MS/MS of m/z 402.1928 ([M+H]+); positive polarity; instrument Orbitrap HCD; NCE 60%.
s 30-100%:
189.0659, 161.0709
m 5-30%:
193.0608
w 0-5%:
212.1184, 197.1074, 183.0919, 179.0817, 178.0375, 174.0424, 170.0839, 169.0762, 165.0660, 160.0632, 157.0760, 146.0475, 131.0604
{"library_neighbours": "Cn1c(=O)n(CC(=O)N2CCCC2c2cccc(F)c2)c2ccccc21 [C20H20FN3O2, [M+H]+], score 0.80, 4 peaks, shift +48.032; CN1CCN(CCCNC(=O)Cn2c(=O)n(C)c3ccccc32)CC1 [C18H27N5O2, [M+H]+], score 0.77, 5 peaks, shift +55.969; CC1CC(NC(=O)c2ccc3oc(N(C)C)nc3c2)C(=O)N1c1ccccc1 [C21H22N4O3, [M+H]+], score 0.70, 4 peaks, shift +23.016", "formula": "C23H23N5O2", "fragments": "189.0659 C10H9N2O2+; 169.0762 C11H9N2+; 161.0709 C9H9N2O+; 157.0760 C10H9N2+; 146.0475 C8H6N2O+", "groups": "amide; benzene ring; pyridine; piperidine; pyrazole", "smiles": "Cn1c(=O)c2ccc(C(=O)N3CCC(c4ccc5cccnc5n4)CC3)cc2n1C"}
